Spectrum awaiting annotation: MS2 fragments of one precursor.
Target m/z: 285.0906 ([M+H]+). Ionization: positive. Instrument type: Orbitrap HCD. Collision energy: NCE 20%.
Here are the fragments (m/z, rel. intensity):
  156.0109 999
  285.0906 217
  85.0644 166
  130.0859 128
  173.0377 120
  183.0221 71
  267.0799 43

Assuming [M+H]+, what neutral mass results? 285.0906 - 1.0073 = 284.0833 Da.
Filtering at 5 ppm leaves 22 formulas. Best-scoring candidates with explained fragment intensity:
C10H10F2N6O2 0.0 ppm, 92%
C12H16N2O4S +0.9 ppm, 100%
C13H9FN6O +4.0 ppm, 92%
Assigning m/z 130.0859 as C6H12NO2+ works for C12H16N2O4S; the same peak has no subformula in C10H10F2N6O2.
The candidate C12H16N2O4S wins on explained fragment intensity; error +0.9 ppm, RDBE 6.
With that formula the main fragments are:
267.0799 C12H15N2O3S+, loss of water (H2O)
183.0221 C7H7N2O2S+, loss of C5H10O2
173.0377 C6H9N2O2S+, loss of C6H8O2
156.0109 C6H6NO2S+, loss of C6H11NO2
130.0859 C6H12NO2+, loss of C6H5NO2S
85.0644 C5H9O+, loss of C7H8N2O3S
Substructures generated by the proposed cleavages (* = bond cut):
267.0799 *C(=O)c1csc(CCNC(=O)C2CCCCO2)n1
183.0221 *C(=O)NCCc1nc(C(*)=O)cs1
173.0377 *NCCc1nc(C(=O)O)cs1
156.0109 *CCc1nc(C(=O)O)cs1
We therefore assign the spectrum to c1(C(=O)O)csc(CCNC(=O)C2CCCCO2)n1, a compound of formula C12H16N2O4S.
